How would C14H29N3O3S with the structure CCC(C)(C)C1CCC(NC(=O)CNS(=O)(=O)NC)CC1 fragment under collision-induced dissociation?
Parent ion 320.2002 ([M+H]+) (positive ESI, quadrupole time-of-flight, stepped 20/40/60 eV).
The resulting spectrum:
major: m/z 227.213 [C13H27N2O+], 289.158 [C13H25N2O3S+]
moderate: m/z 97.102 [C7H13+], 137.002, 109.008
minor: m/z 83.086 [C6H11+], 170.191 [C11H24N+], 75.056 [C2H7N2O+]
CCS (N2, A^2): 185.7
